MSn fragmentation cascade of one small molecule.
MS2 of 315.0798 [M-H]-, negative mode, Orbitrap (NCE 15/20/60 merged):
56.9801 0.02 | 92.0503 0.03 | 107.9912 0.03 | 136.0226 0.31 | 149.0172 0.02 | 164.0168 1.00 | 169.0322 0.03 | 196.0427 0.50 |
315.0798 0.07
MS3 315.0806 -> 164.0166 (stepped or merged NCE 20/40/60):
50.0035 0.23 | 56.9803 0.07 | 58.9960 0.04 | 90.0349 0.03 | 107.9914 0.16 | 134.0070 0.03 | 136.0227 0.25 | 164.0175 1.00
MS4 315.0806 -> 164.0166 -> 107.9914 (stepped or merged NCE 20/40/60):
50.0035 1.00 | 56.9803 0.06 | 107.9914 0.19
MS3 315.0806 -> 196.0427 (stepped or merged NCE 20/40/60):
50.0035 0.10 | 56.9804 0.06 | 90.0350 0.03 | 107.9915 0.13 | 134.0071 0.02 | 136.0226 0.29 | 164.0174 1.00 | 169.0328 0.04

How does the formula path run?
C16H15N2O3S- -(C8H9NO2)-> C8H6NOS- -(C3H4O)-> C5H2NS-
C16H15N2O3S- -(C7H5NO)-> C9H10NO2S-
1. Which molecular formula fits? C16H16N2O3S
2. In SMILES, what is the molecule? C1Cc2sc(NC(=O)Nc3ccccc3)c(C(=O)OC)c2C1
